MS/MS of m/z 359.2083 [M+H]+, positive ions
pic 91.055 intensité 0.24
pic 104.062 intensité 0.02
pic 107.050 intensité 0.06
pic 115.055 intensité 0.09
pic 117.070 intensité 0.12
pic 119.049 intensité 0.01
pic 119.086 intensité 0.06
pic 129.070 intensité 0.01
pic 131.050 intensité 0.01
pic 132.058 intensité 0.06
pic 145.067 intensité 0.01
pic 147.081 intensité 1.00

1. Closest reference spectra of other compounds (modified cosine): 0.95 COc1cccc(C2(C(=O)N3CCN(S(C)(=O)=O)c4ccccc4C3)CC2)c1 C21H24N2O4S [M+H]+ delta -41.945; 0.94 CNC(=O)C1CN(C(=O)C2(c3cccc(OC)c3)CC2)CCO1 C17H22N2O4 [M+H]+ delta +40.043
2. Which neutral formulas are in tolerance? C11H28ClFN8O2 (+0.7 ppm), C19H26N4O3 (+1.5 ppm), C16H30N4O3S (-7.9 ppm); 45 CHNOPSFCl formulas within 10 ppm
3. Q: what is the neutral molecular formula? C19H26N4O3
4. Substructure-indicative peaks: 91.055 = benzyl/tropylium
5. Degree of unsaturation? 9
6. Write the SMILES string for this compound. CCn1c(C2CC(OC)CN2CC=Cc2ccccc2OC)n[nH]c1=O
7. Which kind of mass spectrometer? Bruker timsTOF Pro 2
8. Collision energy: 40 eV
9. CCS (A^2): 188.0
